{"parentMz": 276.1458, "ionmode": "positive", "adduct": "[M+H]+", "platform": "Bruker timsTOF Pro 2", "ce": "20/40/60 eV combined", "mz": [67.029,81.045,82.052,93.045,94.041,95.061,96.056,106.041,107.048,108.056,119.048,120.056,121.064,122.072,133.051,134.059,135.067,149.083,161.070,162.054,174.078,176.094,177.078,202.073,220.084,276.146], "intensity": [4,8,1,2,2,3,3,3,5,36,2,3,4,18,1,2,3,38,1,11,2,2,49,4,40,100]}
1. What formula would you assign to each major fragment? 220.084 C9H10N5O2+; 202.073 C9H8N5O+
2. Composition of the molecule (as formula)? C13H17N5O2
3. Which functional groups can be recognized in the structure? imidazole, pyrimidine
4. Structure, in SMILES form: Cc1cn2c(nc3c2c(=O)n(CC(C)C)c(=O)n3C)[nH]1
